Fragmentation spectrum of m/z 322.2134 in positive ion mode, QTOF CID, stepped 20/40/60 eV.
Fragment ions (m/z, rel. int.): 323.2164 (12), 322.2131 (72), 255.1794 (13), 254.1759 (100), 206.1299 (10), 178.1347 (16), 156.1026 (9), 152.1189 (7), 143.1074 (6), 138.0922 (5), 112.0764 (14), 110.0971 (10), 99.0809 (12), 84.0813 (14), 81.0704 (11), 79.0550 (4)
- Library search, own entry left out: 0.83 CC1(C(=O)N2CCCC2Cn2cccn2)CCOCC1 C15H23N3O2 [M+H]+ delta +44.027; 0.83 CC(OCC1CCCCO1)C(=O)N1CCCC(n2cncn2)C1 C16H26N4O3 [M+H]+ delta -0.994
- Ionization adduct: [M+H]+
- Which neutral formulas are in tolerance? C17H27N3O3 (+2.7 ppm), C12H28ClN7O (+5.4 ppm), C17H27F4N (-5.7 ppm), C14H31N3O3S (-7.7 ppm), C12H25F2N7O (-8.5 ppm); 15 CHNOPSFCl formulas within 10 ppm
- Identify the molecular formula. C17H27N3O3
- Which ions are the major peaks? 254.1759 C14H24NO3+, 178.1347 C10H16N3+, 112.0764 C6H10NO+, 99.0809 C6H11O+, 84.0813 C5H10N+
- Name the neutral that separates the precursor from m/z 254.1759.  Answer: C3H4N2
- Putative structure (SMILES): C1(COC(C)C(=O)N2CCCC2Cn2cccn2)CCCCO1
